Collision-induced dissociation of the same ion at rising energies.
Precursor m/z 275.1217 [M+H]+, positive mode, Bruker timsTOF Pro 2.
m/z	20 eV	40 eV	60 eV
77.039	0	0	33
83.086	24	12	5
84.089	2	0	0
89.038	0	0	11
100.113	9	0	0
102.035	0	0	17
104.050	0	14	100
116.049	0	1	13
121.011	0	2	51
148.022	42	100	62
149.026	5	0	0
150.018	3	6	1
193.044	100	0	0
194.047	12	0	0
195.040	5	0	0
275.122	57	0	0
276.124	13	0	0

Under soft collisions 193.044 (C9H9N2OS+) leads; under hard collisions 104.050 (C7H6N+) leads.
FORMULA	C15H18N2OS
SMILES	N#Cc1cccc(SCC(=O)NC2CCCCC2)c1
